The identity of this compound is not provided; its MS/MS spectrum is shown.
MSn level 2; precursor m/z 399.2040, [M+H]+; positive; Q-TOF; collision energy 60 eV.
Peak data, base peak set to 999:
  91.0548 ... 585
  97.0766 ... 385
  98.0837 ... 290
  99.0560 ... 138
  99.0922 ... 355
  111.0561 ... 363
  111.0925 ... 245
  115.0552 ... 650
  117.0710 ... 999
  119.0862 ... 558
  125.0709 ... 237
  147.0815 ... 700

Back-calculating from [M+H]+, 399.2040 - 1.0073 yields a neutral mass of 398.1967 Da.
For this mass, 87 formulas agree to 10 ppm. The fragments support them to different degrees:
C18H27FN4O5 +0.4 ppm, 100%
C19H31N2O5P -0.8 ppm, 100%
C20H31ClN2O4 -1.3 ppm, 100%
C14H26N10O2S +1.6 ppm, 100%
C21H26N4O4 +3.3 ppm, 100%
Coverage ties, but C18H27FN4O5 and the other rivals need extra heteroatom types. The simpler C21H26N4O4 is right (+3.3 ppm; RDBE 11).
Major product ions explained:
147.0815 C10H11O+, loss of C11H16N4O3
119.0862 C9H11+, loss of C12H16N4O4
117.0710 C9H9+, loss of C12H18N4O4
115.0552 C9H7+, loss of C12H20N4O4
111.0561 C5H7N2O+, loss of C16H20N2O3
97.0766 C5H9N2+, loss of C16H18N2O4
91.0548 C7H7+, loss of C14H20N4O4; benzyl/tropylium
Assign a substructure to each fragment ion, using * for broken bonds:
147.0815 *COc1ccc2c(c1)CCC2
119.0862 *c1ccc2c(c1)CCC2
117.0710 *c1ccc2c(c1)CCC2
115.0552 *c1ccc2c(c1)CCC2
Best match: Cc1cc(NC(=O)CN2CCN(C(=O)COc3ccc4c(c3)CCC4)CC2)no1 [C21H26N4O4]
